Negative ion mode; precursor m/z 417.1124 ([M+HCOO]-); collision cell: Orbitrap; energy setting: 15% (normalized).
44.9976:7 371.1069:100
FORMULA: C19H20N2O4S
SMILES: CN(C)C(=O)c1cc2c(s1)CCC(C(=O)Nc1ccc3c(c1)OCO3)C2
NAME: N5-(2H-1,3-BENZODIOXOL-5-YL)-N2,N2-DIMETHYL-4,5,6,7-TETRAHYDRO-1-BENZOTHIOPHENE-2,5-DICARBOXAMIDE
